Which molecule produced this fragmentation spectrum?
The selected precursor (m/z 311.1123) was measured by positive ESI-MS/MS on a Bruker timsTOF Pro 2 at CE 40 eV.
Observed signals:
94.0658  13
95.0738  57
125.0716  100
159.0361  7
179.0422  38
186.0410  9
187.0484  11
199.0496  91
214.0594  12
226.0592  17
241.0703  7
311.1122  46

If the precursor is [M+H]+, then M = 311.1123 - 1.0073 = 310.1050 Da.
Formula: C14H13F3N4O, +2.8 ppm, RDBE 9 (one of 46 candidates at 10 ppm).
Identify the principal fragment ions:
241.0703 C10H8F3N4+, loss of C4H6O
199.0496 C9H6F3N2+, loss of C5H8N2O
187.0484 C8H6F3N2+, loss of C6H8N2O
186.0410 C8H5F3N2+, loss of C6H9N2O
125.0716 C6H9N2O+, loss of C8H5F3N2
Record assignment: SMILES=C(F)(F)(F)c1nc2ccccc2n1Cc1noc(C(C)C)n1; formula=C14H13F3N4O
